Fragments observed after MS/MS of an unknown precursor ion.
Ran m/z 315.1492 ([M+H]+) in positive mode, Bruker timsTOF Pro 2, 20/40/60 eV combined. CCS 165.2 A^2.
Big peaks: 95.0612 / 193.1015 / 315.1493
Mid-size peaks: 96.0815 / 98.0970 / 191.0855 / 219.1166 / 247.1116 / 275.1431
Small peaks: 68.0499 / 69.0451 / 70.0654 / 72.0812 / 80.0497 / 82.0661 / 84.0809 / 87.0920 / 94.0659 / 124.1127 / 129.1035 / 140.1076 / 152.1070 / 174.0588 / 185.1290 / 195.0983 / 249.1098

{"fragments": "247.1116 C10H19N2O3S+; 193.1015 C7H17N2O2S+; 95.0612 C5H7N2+", "formula": "C13H22N4O3S", "groups": "amide, sulfonamide, piperidine, pyrazole", "smiles": "C(NS(C)(=O)=O)C1CCCN(C(=O)C(C)n2cccn2)C1", "name": "N-({1-[2-(1H-pyrazol-1-yl)propanoyl]piperidin-3-yl}methyl)methanesulfonamide"}
